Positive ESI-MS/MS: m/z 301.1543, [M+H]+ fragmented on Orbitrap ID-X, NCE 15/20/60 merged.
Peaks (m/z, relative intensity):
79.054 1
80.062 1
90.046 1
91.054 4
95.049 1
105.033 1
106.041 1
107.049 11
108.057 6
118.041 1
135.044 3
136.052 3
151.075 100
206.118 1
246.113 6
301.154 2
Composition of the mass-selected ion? C17H21N2O3+
Annotate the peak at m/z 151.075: C9H11O2+
Candidate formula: C17H20N2O3
What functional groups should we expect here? methoxy, tertiary amine, benzene ring, pyridine
Please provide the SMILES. C1C(Oc2ccncc2)CN1Cc1ccc(OC)c(OC)c1
